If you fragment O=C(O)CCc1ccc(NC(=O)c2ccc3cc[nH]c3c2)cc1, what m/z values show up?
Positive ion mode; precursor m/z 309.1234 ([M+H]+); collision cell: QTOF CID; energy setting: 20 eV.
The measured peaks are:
[118.0660:44] [144.0452:67] [192.0663:5] [249.1024:48] [291.1132:11] [309.1239:100]
